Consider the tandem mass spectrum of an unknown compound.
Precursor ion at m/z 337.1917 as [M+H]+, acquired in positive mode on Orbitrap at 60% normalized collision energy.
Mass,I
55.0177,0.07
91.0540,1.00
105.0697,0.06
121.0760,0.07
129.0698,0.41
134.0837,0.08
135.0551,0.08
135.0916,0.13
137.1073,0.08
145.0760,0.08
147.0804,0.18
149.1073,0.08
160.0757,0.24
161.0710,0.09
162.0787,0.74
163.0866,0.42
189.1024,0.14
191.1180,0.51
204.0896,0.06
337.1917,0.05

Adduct [M+H]+ -> M = 337.1917 - 1.0073 = 336.1844 Da
We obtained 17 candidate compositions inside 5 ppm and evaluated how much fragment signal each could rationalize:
C18H25FN2O3 -1.5 ppm, 100%
C21H24N2O2 +1.9 ppm, 100%
C16H25ClN6 +4.5 ppm, 68%
Fragment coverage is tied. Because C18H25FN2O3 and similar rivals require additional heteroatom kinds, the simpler C21H24N2O2 is chosen (+1.9 ppm; RDBE 11).
Main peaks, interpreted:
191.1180 C11H15N2O+, loss of C10H10O
163.0866 C9H11N2O+, loss of C12H14O
162.0787 C9H10N2O+, loss of C12H15O
160.0757 C10H10NO+, loss of C11H15NO
147.0804 C10H11O+, loss of C11H14N2O
129.0698 C10H9+, loss of C11H16N2O2
91.0540 C7H7+, loss of C14H18N2O2; benzyl/tropylium
Substructure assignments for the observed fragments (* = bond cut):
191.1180 *Nc1ccc2c(c1)CCC(=O)N2CC
163.0866 *Nc1ccc2c(c1)CCC(=O)N2*
162.0787 *Nc1ccc2c(c1)CCC(=O)N2*
160.0757 *NC(=O)CCCc1ccccc1
Confirmed: CCN1C(=O)CCc2cc(NC(=O)CCCc3ccccc3)ccc21 (C21H24N2O2).
